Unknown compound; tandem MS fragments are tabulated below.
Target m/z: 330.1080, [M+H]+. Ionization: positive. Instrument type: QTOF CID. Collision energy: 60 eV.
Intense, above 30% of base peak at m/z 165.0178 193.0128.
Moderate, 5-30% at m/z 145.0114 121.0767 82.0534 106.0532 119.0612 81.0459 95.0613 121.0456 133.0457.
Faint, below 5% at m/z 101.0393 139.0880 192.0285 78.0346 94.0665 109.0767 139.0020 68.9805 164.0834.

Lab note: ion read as [M+H]+, so M = 330.1080 - 1.0073 = 329.1007 Da.
Candidates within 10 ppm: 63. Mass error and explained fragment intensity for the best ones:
C11H16ClN7O3 +1.2 ppm, 100%
C17H16FN3OS +2.8 ppm, 100%
C12H11N9O3 +6.8 ppm, 100%
Coverage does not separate C17H16FN3OS from C12H11N9O3; the formula is C17H16FN3OS (+2.8 ppm, RDBE 11).
Going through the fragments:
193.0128 C10H6FOS+, loss of C7H11N3
165.0178 C9H6FS+, loss of C8H11N3O
82.0534 C4H6N2+, loss of C13H11FNOS
Likely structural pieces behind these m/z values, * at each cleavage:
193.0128 *C(=O)c1sc2cccc(F)c2c1C
165.0178 *c1sc2cccc(F)c2c1C
The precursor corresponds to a C17H16FN3OS species with structure Cc1c(C(=O)NC2CCc3nccn3C2)sc2cccc(F)c12.
